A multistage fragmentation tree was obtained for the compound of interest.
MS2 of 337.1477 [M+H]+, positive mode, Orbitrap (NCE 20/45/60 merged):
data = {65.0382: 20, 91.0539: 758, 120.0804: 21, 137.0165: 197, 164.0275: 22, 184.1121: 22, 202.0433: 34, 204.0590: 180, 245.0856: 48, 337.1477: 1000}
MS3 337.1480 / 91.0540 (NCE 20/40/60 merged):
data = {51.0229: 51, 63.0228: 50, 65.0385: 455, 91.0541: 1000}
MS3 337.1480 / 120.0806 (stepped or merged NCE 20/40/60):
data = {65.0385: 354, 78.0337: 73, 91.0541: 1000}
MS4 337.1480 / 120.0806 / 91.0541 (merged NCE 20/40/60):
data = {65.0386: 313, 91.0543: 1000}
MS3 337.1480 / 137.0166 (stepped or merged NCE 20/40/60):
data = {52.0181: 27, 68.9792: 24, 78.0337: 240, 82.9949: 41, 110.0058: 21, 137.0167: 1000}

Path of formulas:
C19H21N4S+, minus C12H14N4S gives C7H7+
C19H21N4S+, minus C11H11N3S gives C8H10N+, minus CH3N gives C7H7+
C19H21N4S+, minus C13H16N2 gives C6H5N2S+
1. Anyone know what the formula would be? C19H20N4S
2. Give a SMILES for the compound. c1ccc(CN2CC3CN(c4nc5cnccc5s4)CC3C2)cc1
